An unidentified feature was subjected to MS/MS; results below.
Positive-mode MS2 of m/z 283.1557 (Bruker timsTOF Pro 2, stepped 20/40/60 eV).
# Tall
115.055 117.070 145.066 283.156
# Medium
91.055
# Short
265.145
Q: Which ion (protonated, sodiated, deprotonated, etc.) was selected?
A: [M+H]+
Q: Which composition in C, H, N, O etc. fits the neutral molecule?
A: C16H18N4O
Q: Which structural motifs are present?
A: amide, benzene ring
Q: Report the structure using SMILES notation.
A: c1(C(=O)Nc2nnc(C)n2C2CC2)ccc2c(c1)CCC2
